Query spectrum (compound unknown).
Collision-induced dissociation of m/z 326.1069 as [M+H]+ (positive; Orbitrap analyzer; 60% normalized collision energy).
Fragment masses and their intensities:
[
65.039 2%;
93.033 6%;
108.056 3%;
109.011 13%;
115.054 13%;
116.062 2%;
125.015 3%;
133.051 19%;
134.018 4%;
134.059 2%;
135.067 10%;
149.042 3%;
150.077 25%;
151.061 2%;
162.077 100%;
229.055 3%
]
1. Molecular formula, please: C16H15N5OS
2. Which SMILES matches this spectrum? Cn1cnc2c(NCC(c3ccsc3)c3ccco3)ncnc21
